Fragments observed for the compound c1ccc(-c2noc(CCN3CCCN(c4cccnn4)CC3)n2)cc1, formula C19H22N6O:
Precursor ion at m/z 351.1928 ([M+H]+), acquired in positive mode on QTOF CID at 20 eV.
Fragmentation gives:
+++ (>30%): 191.1298,351.1930
++ (5-30%): 136.0876,148.0875,179.1297
Collision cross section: 255.8
